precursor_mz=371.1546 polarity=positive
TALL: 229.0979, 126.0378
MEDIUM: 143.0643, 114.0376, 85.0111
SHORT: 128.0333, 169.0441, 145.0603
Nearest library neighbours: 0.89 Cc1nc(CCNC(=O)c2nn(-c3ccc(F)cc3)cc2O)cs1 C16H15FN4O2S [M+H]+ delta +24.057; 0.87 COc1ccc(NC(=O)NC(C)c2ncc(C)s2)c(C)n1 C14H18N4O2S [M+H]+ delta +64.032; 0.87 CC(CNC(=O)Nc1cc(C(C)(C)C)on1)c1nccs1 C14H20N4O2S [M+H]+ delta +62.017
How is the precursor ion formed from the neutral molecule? [M+H]+
Neutral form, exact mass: 370.1463
Best-fit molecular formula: C19H22N4O2S
State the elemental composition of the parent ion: C19H23N4O2S+
Major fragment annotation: 229.0979 C13H13N2O2+; 143.0643 C6H11N2S+; 126.0378 C6H8NS+; 114.0376 C5H8NS+
Please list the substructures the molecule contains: amide, benzene ring, pyrazole, thiazole
Assigned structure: Cc1nc(CCNC(=O)c2nn(-c3cccc(C(C)C)c3)cc2O)cs1
Instrument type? Bruker timsTOF Pro 2
Which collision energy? 40 eV
CCS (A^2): 200.7
